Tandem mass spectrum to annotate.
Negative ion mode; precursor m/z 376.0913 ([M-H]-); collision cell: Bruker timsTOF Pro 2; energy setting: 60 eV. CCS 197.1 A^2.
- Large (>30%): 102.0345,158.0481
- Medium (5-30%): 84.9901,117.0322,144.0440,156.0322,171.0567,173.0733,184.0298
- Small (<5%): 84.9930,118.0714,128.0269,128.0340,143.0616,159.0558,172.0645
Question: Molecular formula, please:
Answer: C18H14F3N3O3
Question: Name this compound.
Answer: 2-(3-methyl-4-oxo-3,4-dihydrophthalazin-1-yl)-N-[3-(trifluoromethoxy)phenyl]acetamide
Question: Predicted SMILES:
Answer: Cn1nc(CC(=O)Nc2cccc(OC(F)(F)F)c2)c2ccccc2c1=O
